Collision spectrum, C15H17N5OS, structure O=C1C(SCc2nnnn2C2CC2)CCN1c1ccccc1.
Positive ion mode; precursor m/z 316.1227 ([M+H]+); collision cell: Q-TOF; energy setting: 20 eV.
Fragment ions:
Major (over 30%): 178.069 [C10H12NS+] 206.064 [C11H12NOS+]. Moderate (5 to 30%): 104.050 [C7H6N+] 158.061 [C10H8NO+] 160.076 [C10H10NO+] 192.049 [C10H10NOS+] 208.061 221.075 233.075 316.123 [C15H18N5OS+]. Minor (up to 5%): 70.065 [C4H8N+] 95.060 148.022 [C8H6NS+] 164.054 [C9H10NS+] 190.033 [C10H8NOS+] 206.027 [C8H6N4OS+] 273.106.
